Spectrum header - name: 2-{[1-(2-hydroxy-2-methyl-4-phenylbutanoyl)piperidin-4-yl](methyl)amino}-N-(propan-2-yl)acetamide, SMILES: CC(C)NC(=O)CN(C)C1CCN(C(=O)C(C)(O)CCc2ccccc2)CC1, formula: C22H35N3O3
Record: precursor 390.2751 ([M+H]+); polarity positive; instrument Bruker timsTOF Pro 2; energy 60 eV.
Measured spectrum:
5-30% | 131.086 [C10H11+]
30-100% | 84.082 [C5H10N+] 91.055 [C7H7+]
